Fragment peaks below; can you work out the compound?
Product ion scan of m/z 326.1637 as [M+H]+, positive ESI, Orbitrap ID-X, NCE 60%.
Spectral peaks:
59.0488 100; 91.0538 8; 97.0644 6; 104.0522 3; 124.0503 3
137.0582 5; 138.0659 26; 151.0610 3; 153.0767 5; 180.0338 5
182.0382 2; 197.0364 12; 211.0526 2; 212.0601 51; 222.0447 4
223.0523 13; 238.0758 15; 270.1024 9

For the [M+H]+ case the neutral comes to 326.1637 - 1.0073 = 325.1564 Da.
For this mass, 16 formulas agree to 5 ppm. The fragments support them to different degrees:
C12H25FN3O4P -0.8 ppm, 76%
C11H21F2N5O4 +0.8 ppm, 77%
C14H23N5O2S -2.5 ppm, 97%
C15H29Cl2NO2 -3.4 ppm, 76%
Assigned: C14H23N5O2S; ppm error -2.5; rings + double bonds 6.
Here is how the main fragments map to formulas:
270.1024 C10H16N5O2S+, loss of C4H8
238.0758 C9H12N5OS+, loss of C5H12O
222.0447 C8H8N5OS+, loss of C6H16O
212.0601 C7H10N5OS+, loss of C7H14O
180.0338 C6H6N5S+, loss of C8H18O2
59.0488 C3H7O+, loss of C11H17N5OS
Portions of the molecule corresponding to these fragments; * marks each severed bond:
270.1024 *Sc1nnc(-c2cn(C)nc2OC)n1CCOC
222.0447 *Cn1c(S*)nnc1-c1cn(C)nc1OC
212.0601 *Sc1nnc(-c2cn(C)nc2OC)n1*
59.0488 *CCOC
ID: C(COC)n1c(SC(C)CC)nnc1-c1cn(C)nc1OC  FORMULA: C14H23N5O2S
